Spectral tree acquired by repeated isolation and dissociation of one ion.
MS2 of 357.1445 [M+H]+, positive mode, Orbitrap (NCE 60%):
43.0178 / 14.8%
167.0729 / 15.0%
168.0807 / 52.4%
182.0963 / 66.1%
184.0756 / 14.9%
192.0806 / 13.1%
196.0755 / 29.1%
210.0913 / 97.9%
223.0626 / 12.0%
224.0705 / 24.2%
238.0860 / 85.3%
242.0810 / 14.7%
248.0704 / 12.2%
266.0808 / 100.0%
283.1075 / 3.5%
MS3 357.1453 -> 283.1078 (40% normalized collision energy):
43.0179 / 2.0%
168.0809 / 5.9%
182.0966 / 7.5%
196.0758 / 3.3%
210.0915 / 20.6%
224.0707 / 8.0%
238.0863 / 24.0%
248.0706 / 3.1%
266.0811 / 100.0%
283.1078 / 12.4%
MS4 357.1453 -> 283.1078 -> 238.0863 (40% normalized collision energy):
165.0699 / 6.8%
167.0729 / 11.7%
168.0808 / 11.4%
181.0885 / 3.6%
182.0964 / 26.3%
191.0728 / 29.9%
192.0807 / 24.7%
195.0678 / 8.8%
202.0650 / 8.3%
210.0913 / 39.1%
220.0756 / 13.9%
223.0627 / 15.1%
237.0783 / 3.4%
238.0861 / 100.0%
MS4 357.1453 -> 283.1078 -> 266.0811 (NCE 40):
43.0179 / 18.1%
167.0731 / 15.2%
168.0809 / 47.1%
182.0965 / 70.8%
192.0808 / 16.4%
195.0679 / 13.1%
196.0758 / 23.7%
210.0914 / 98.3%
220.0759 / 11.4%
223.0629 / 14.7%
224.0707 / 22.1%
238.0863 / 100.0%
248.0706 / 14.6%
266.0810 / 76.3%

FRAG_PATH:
C19H21N2O5+ -(C3H6O2)-> C16H15N2O3+ -(CH3NO)-> C15H12NO2+
C19H21N2O5+ -(C3H6O2)-> C16H15N2O3+ -(H3N)-> C16H12NO3+
FORMULA: C19H20N2O5
SMILES: O(CC)C(=O)C1=C(N)OC(C)=C(C(C)=O)C12C(=O)N(C)c1ccccc12
